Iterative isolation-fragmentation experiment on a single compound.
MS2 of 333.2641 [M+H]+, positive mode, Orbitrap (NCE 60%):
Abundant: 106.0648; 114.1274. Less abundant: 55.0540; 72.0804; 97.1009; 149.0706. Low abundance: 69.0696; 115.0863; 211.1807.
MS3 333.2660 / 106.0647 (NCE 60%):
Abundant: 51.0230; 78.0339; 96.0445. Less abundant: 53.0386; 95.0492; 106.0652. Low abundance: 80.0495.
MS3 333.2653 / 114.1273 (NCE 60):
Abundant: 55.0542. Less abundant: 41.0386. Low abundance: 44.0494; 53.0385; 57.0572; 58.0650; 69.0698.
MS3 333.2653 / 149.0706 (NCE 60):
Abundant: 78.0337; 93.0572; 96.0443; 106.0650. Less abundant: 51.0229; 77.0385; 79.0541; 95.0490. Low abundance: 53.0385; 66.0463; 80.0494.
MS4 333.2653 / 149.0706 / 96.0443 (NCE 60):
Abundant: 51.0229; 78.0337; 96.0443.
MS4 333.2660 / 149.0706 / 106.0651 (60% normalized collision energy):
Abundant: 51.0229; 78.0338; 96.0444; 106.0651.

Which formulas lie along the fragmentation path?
C19H33N4O+, minus C12H25N3O gives C7H8N+
C19H33N4O+, minus C12H17N3O gives C7H16N+
C19H33N4O+, minus C11H24N2 gives C8H9N2O+, minus C3H3N gives C5H6NO+
C19H33N4O+, minus C11H24N2 gives C8H9N2O+, minus CHNO gives C7H8N+
Question: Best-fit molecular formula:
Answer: C19H32N4O
Question: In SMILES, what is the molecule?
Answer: CC(C)(CNC(=O)NCCc1ccccn1)N1CC(C)CC(C)C1
